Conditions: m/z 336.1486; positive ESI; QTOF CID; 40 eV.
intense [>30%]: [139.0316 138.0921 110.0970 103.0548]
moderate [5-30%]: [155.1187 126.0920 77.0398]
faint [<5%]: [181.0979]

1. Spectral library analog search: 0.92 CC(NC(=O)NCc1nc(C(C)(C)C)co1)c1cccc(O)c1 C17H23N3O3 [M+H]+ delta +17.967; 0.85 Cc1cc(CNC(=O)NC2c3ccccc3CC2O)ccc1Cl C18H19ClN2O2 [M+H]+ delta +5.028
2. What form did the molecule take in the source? [M+H]+
3. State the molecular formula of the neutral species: C17H22ClN3O2
4. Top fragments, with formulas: 155.1187 C8H15N2O+; 139.0316 C8H8Cl+; 138.0921 C8H12NO+; 110.0970 C7H12N+; 103.0548 C8H7+
5. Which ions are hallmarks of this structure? 77.0398 = phenyl
6. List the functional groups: urea; benzene ring; aryl chloride
7. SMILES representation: CC(NC(=O)NCc1nc(C(C)(C)C)co1)c1ccc(Cl)cc1
